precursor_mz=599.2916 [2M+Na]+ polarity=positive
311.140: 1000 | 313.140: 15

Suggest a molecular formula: C13H24N2O3S
Instrument: Bruker timsTOF Pro 2
Collision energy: 20 eV
Collision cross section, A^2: 244.2
